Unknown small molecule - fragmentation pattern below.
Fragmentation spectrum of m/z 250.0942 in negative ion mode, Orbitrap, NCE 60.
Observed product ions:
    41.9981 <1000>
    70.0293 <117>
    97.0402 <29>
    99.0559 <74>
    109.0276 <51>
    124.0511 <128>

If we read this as [M-H]-, the neutral should be 250.0942 + 1.0073 = 251.1015 Da.
Neutral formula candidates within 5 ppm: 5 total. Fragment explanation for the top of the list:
C10H21NO2S2 +0.4 ppm, 80%
C8H15F2N5S -0.6 ppm, 0%
C10H13N5O3 -1.4 ppm, 100%
C5H13F4N5O2 +3.7 ppm, 4%
C9H17NO7 +3.9 ppm, 80%
Evidence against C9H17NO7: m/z 124.0511 is matched only by C5H6N3O- from C10H13N5O3.
Consensus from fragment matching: C10H13N5O3 (-1.4 ppm error, RDBE 7).
Sub-formulas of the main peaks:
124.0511 C5H6N3O-, loss of C5H6N2O2
109.0276 C4H3N3O-, loss of C6H9N2O2
99.0559 C4H7N2O-, loss of C6H5N3O2
70.0293 C3H4NO-, loss of C7H8N4O2
41.9981 CNO-, loss of C9H12N4O2; cyanate
The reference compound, COc1nccc(NC(=O)N2CCNC(=O)C2)n1, has the formula C10H13N5O3.
